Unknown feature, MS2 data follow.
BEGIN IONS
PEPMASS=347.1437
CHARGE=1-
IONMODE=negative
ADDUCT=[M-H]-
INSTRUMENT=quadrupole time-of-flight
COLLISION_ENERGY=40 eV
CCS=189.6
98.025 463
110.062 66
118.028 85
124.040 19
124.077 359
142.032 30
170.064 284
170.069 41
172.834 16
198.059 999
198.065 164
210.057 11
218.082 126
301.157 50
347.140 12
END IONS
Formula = C18H24N2O3S
Smiles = COc1ccc(CN2CC(C(=O)NC3CCSCC3)CC2=O)cc1
